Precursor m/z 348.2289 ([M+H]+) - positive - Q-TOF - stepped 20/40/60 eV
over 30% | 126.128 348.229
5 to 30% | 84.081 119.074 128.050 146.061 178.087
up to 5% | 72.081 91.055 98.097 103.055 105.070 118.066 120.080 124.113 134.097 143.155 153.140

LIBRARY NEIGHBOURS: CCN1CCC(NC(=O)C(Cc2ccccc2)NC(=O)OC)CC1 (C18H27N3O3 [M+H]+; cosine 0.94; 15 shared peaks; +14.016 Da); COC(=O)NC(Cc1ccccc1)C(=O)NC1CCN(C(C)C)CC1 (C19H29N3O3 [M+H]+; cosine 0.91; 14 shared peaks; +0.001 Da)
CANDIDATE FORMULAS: C19H29N3O3 (+2.1 ppm), C17H26FN7 (-5.0 ppm), C19H32ClF2N (+7.2 ppm), C16H33N3O3S (-7.6 ppm); 20 CHNOPSFCl formulas within 10 ppm
FORMULA: C19H29N3O3
PRECURSOR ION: C19H30N3O3+
FRAGMENTS: 178.087 C10H12NO2+; 146.061 C9H8NO+; 128.050 C9H6N+; 126.128 C8H16N+; 120.080 C8H10N+; 119.074 C8H9N+; 98.097 C6H12N+; 84.081 C5H10N+
GROUPS: amide; methoxy; tertiary amine; carbamate; benzene ring; piperidine
NAME: methyl N-{2-phenyl-1-[(1-propylpiperidin-4-yl)carbamoyl]ethyl}carbamate
SMILES: C(C)CN1CCC(NC(=O)C(Cc2ccccc2)NC(=O)OC)CC1
